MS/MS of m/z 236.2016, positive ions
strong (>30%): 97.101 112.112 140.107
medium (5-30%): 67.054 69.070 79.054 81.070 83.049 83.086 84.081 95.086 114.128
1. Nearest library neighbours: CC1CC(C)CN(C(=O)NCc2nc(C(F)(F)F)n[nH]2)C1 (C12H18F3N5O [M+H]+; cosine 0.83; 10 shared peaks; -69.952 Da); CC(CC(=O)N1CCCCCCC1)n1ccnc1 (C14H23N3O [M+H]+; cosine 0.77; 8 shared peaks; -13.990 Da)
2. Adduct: [M+H-H2O]+
3. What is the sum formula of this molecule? C15H27NO2
4. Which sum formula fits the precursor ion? C15H26NO+
5. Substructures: amide; alcohol; pyrrolidine
6. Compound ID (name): 1-(2-ethyl-4-methylpyrrolidin-1-yl)-2-(1-hydroxycyclohexyl)ethan-1-one
7. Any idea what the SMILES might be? O=C(CC1(O)CCCCC1)N1CC(C)CC1CC
8. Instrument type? Bruker timsTOF Pro 2
9. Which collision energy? 40 eV
10. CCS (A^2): 157.6
